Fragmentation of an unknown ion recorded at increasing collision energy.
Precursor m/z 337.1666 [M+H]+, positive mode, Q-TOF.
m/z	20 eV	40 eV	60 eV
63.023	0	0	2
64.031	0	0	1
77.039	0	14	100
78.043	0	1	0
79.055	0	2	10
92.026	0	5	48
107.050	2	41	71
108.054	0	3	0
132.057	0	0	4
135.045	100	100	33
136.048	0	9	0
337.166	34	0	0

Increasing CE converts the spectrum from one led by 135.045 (C8H7O2+) to one led by 77.039 (C6H5+).
Question: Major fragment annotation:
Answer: 135.045 C8H7O2+; 107.050 C7H7O+; 77.039 C6H5+
Question: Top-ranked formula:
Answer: C19H20N4O2
Question: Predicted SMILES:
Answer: COc1cccc(C(=O)N2CCCN(c3ccc(C#N)nc3)CC2)c1
Question: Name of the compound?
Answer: 5-[4-(3-methoxybenzoyl)-1,4-diazepan-1-yl]pyridine-2-carbonitrile
